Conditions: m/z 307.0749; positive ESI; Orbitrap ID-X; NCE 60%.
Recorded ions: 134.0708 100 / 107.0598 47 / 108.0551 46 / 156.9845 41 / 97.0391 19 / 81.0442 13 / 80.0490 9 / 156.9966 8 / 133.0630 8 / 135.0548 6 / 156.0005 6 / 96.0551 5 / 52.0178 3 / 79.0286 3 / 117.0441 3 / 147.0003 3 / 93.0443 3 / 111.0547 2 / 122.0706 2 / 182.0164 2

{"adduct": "[M+H]+", "formula": "C14H12ClFN4O", "smiles": "O=C(NC1CN(c2cnccn2)C1)c1cc(F)cc(Cl)c1"}
